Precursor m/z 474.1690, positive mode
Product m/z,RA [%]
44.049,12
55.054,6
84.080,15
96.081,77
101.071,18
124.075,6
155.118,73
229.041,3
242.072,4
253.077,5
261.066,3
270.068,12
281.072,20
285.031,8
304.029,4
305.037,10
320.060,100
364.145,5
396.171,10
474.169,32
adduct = [M+H]+
formula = C23H25ClFN5O3
precursor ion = C23H26ClFN5O3+
fragments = 320.060 C15H12ClFN3O2+; 155.118 C8H15N2O+; 124.075 C7H10NO+; 101.071 C4H9N2O+; 96.081 C6H10N+; 84.080 C5H10N+; 55.054 C4H7+; 44.049 C2H6N+
class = Amino acids, peptides, and analogues
smiles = CNC(=O)CN1CCC(Oc2cc3c(Nc4cccc(Cl)c4F)ncnc3cc2OC)CC1
name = Sapitinib
instrument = Orbitrap ID-X
collision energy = NCE 20/30/60 merged
